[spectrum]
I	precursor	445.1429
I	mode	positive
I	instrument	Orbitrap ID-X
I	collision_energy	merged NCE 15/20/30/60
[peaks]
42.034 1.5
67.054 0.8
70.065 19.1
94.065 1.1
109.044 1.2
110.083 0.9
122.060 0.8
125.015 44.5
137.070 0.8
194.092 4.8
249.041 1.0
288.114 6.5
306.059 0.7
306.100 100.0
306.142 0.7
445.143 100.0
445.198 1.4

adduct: [M+H]+
neutral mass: 444.1364
formula: C22H22ClFN4O3
fragments: 306.100 C15H17ClN3O2+; 288.114 C15H15FN3O2+; 194.092 C9H12N3O2+; 70.065 C4H8N+
smiles: c1cc(Cl)ccc1CN1C(=O)NC2(CCN(CC(=O)Nc3ccccc3F)CC2)C1=O
